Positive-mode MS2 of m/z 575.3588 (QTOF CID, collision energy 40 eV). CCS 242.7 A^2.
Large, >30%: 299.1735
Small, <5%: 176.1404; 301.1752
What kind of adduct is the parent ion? [2M+Na]+. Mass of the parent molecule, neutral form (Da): 276.1838. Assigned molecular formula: C16H24N2O2. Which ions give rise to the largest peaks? 299.1735 C16H24N2NaO2+; 176.1404 C10H19NNa+. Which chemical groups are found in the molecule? urea, furan. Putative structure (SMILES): O=C(NCc1ccoc1)N(CC1CC1)C1CCCCC1. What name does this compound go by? 1-cyclohexyl-1-(cyclopropylmethyl)-3-[(furan-3-yl)methyl]urea.
